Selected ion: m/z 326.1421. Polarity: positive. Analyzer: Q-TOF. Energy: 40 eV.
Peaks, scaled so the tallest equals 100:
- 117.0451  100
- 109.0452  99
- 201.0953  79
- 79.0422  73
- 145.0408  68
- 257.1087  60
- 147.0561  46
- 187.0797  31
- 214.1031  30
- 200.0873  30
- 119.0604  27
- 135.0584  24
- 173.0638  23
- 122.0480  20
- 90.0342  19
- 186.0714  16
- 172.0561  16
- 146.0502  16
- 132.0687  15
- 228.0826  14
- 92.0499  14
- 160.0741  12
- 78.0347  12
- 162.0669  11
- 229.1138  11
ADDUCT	[M+H]+
CANDIDATE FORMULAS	C9H18ClF2N9 (+2.0 ppm), C11H24ClN5O2S (+2.8 ppm), C17H16FN5O (+2.9 ppm), C9H20FN7O3S (+4.9 ppm), C20H15N5 (+6.4 ppm); 37 CHNOPSFCl formulas within 10 ppm
FORMULA	C17H16FN5O
PRECURSOR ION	C17H17FN5O+
GROUPS	amide, benzene ring, pyridine, aryl fluoride
SMILES	c1ncc(C(=O)NCCCc2cccc(F)c2)cc1-n1ccnn1
NAME	N-[3-(3-fluorophenyl)propyl]-5-(1H-1,2,3-triazol-1-yl)pyridine-3-carboxamide
